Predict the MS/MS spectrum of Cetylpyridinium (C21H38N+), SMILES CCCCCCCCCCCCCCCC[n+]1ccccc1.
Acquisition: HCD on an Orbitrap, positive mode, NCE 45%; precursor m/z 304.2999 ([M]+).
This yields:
|No.|peak_mz|Abund [%]|
|:---|:---|:---|
|1|41.0384|3|
|2|43.0541|4|
|3|57.0696|19|
|4|71.0852|6|
|5|80.0491|100|
|6|85.1007|2|
|7|304.3002|15|
